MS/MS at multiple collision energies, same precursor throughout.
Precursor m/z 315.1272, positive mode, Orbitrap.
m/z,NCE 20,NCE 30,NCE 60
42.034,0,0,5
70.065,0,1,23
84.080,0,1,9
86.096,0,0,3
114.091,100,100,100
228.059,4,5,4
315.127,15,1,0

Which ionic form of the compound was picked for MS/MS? [M+H]+
Deduce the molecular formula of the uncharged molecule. C16H18N4OS
Propose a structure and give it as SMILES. c1ccc2c(c1)ccc1nnc(SCCN3CCOCC3)n12
